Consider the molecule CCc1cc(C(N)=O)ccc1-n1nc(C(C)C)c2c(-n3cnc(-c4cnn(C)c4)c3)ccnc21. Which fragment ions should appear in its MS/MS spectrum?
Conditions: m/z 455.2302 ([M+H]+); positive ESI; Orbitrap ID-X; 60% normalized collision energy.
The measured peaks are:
medium (5-30%) | 149.0821 / 234.1031
strong (above 30% of base peak) | 95.0602 / 105.0446 / 122.0711 / 277.1092 / 439.2003 / 455.2320
